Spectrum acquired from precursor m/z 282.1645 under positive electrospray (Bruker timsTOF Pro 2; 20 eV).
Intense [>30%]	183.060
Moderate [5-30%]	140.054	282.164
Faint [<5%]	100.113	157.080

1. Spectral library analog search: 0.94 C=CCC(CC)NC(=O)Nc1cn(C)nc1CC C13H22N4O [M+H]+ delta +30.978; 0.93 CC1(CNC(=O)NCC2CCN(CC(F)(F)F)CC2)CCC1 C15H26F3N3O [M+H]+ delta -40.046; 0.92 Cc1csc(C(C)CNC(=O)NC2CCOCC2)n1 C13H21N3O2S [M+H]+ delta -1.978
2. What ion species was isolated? [M+H]+
3. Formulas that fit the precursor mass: C14H23N3OS (+3.7 ppm), C13H25ClFNO2 (+5.1 ppm), C16H24ClNO (+9.2 ppm); 16 CHNOPSFCl formulas within 10 ppm
4. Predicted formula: C14H23N3OS
5. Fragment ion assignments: 183.060 C8H11N2OS+, 140.054 C7H10NS+, 100.113 C6H14N+
6. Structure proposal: Cc1csc(CCCNC(=O)NC2CCCC2C)n1
